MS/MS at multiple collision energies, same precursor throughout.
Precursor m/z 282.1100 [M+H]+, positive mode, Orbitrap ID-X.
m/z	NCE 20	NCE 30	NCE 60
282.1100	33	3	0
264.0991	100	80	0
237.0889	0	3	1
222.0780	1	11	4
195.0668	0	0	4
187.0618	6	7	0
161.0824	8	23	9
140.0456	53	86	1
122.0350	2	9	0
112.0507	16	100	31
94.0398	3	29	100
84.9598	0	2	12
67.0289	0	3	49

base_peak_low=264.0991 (C13H10N7+); base_peak_high=94.0398 (C4H4N3+)
formula	C13H11N7O
smiles	c1(-c2ncn[nH]2)ccccc1NC(=O)c1nccnc1N
